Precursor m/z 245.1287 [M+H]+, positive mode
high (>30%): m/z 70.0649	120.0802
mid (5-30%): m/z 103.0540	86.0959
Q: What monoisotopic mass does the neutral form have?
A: 244.1212
Q: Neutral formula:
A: C14H16N2O2
Q: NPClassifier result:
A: Amino acids and Peptides; Small peptides
Q: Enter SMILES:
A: O=C1NC(Cc2ccccc2)C(=O)N2CCCC12
Q: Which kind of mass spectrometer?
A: Orbitrap ID-X
Q: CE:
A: NCE 60%
